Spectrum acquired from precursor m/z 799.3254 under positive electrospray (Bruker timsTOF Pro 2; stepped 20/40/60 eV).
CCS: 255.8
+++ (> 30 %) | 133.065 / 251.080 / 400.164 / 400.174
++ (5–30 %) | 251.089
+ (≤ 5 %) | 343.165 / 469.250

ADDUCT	[2M+H]+
FORMULA	C21H22FN3O4
FRAGMENTS	133.065 C9H9O+
SMILES	O=C(CNC(=O)N1CCOc2cc(F)ccc2C1)NC1CCOc2ccccc21
